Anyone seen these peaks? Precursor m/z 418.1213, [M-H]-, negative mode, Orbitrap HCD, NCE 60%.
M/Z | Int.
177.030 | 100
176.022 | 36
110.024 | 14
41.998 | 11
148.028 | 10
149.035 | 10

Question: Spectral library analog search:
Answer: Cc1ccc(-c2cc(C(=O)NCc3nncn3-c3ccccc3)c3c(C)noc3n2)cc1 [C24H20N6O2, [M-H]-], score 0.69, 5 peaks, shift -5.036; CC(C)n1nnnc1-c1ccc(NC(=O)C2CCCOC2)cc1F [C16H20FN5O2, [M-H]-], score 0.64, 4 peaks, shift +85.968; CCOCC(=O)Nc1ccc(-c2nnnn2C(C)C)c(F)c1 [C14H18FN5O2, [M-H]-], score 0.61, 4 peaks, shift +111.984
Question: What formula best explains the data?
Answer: C20H19F2N3O5
Question: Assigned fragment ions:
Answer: 177.030 C8H5N2O3-, 176.022 C8H4N2O3-, 149.035 C7H5N2O2-, 148.028 C7H4N2O2-, 110.024 C5H4NO2-, 41.998 CNO-
Question: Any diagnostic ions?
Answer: 41.998 = cyanate
Question: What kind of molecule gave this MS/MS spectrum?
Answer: Pyridinecarboxylic acids and derivatives
Question: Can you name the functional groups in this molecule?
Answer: amide, lactam, benzene ring, pyridine, aryl fluoride
Question: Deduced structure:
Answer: CC1CCOC2Cn3cc(C(=O)NCc4ccc(F)cc4F)c(=O)c(O)c3C(=O)N12
Question: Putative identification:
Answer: Dolutegravir
